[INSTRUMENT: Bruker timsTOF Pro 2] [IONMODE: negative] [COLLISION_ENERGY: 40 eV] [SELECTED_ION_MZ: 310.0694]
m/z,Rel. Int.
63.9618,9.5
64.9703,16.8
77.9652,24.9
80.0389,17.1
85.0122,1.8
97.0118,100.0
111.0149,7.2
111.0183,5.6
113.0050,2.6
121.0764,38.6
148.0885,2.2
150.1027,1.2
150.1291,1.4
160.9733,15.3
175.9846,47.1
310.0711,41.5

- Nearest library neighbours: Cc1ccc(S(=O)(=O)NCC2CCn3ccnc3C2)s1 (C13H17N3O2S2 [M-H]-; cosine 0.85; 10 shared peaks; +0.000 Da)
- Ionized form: [M-H]-
- Exact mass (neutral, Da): 311.0762
- Give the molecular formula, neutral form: C13H17N3O2S2
- Substructure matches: sulfonamide, thiophene, imidazole
- Assigned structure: C1Cc2nccn2CC1CNS(=O)(=O)c1ccc(C)s1
